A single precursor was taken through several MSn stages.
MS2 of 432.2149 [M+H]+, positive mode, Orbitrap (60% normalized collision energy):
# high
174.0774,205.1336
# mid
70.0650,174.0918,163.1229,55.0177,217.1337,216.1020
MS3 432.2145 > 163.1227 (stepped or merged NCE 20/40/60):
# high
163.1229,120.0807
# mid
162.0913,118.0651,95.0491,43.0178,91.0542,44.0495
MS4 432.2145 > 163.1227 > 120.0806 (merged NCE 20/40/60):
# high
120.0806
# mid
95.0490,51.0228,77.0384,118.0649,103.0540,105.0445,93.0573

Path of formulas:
C23H26N7O2+ -(C13H11N5O2)-> C10H15N2+ -(C2H5N)-> C8H10N+
FORMULA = C23H25N7O2
SMILES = CC(=O)c1ccc(N2CCN(C(=O)C3CN(c4cc(-n5cccn5)ncn4)C3)CC2)cc1
